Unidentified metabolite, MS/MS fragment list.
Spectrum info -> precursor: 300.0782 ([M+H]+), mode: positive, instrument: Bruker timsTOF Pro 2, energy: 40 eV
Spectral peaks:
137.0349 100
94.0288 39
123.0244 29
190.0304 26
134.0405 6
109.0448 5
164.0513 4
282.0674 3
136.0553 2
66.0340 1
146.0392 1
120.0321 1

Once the [M+H]+ adduct is accounted for, M = 300.0782 - 1.0073 = 299.0709 Da.
Formula: C15H10FN3O3, +1.0 ppm, RDBE 12 (one of 50 candidates at 10 ppm).
Which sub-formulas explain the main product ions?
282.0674 C15H9FN3O2+, loss of water (H2O)
190.0304 C10H5FNO2+, loss of C5H6N2O
164.0513 C9H7FNO+, loss of C6H4N2O2
137.0349 C6H5N2O2+, loss of C9H6FNO
134.0405 C8H5FN+, loss of C7H6N2O3
109.0448 C7H6F+, loss of C8H5N3O3; fluorobenzyl
94.0288 C5H4NO+, loss of C10H7FN2O2
The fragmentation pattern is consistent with O=C(Nc1ncccc1O)c1cc(-c2ccccc2F)on1, formula C15H10FN3O3.
